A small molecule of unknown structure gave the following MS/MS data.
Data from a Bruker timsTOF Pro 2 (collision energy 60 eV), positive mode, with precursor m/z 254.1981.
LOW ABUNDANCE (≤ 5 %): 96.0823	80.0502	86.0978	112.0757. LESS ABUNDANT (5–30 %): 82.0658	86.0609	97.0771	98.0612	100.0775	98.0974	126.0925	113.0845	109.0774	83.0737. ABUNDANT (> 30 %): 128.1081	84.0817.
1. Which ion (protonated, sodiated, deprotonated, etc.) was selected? [M+H]+
2. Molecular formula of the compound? C12H23N5O
3. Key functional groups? tertiary amine; morpholine
4. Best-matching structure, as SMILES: CC(CN1CCOCC1)N(C)Cc1cn(C)nn1
